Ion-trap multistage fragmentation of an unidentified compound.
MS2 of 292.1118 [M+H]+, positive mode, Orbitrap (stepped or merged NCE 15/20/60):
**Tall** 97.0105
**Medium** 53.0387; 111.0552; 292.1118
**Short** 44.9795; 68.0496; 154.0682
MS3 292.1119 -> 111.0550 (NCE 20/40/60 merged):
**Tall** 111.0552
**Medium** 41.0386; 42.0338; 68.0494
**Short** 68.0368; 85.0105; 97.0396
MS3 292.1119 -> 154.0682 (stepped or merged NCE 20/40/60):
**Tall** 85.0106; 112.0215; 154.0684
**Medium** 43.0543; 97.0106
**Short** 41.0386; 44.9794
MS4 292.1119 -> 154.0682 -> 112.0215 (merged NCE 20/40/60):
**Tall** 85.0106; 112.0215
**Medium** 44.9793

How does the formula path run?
C14H18N3O2S+ -(C9H11NOS)-> C5H7N2O+
C14H18N3O2S+ -(C6H6N2O2)-> C8H12NS+ -(C3H6)-> C5H6NS+
Formula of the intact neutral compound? C14H17N3O2S
Report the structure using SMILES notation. COc1nccc(C(=O)N(Cc2cccs2)C(C)C)n1
